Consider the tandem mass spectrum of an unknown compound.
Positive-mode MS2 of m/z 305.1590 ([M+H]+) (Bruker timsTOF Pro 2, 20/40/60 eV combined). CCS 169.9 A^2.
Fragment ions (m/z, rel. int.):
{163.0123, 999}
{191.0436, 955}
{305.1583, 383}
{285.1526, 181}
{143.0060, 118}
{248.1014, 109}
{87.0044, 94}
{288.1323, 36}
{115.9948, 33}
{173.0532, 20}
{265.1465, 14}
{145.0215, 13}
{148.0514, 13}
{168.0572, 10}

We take [M+H]+, so the intact neutral weighs 305.1590 - 1.0073 = 304.1517 Da.
Formula: C13H19F3N4O, +2.1 ppm, RDBE 5 (one of 23 candidates at 10 ppm).
Fragments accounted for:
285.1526 C13H19F2N4O+, loss of hydrogen fluoride (FH)
248.1014 C10H13F3N3O+, loss of C3H7N
191.0436 C7H6F3N2O+, loss of C6H14N2
163.0123 C5H2F3N2O+, loss of C8H18N2
143.0060 C5HF2N2O+, loss of C8H19FN2
The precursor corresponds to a C13H19F3N4O species with structure CCn1ncc(C(=O)N2CC(C)NC(C)C2)c1C(F)(F)F.
